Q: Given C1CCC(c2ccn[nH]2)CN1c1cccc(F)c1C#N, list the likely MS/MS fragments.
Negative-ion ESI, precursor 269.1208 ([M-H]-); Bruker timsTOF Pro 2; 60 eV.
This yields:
mass = { 135.0364, 134.0397, 119.0597, 115.0305, 93.0459, 80.0377 };
I = { 100, 5, 11, 57, 15, 68 };
annotation = ["C7H4FN2-", "C8H5FN-", "C7H7N2-", "C7H3N2-", "C5H5N2-", "C4H4N2-"]
CCS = 162.9
